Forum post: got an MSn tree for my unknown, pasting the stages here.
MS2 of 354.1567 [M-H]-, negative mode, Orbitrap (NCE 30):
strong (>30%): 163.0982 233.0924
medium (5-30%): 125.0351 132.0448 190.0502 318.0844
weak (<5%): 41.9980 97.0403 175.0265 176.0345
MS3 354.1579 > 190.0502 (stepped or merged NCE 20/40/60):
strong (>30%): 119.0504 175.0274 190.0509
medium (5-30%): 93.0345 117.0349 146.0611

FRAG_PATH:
C18H20N5O3- -(C8H12N4)-> C10H8NO3-
Assigned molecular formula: C18H21N5O3
Compound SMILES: COc1ccccc1C(=O)NCC(=O)N1CCn2c(nnc2C2CC2)C1
